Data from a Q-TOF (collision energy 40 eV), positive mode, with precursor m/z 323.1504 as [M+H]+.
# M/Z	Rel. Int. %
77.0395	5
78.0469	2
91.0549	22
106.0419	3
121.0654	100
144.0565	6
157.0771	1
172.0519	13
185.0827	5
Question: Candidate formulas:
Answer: C18H18N4O2 (+0.5 ppm), C15H22ClF3N2 (+2.4 ppm), C13H18F4N4O (+4.5 ppm); 37 CHNOPSFCl formulas within 10 ppm
Question: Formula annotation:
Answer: C18H18N4O2
Question: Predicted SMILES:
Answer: COc1cccc(CN(C)C(=O)c2ccc(-c3ncn[nH]3)cc2)c1
Question: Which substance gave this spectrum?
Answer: N-[(3-methoxyphenyl)methyl]-N-methyl-4-(1H-1,2,4-triazol-5-yl)benzamide
